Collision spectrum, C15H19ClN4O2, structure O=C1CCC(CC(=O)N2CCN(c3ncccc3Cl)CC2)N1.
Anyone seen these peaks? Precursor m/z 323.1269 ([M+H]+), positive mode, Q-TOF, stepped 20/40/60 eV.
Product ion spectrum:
m/e: 84.0450; 111.9953; 119.0611; 155.0374; 197.0484; 198.0800; 240.0902; 306.1009; 323.1276
norm. int.: 24; 5; 5; 100; 4; 49; 23; 4; 97
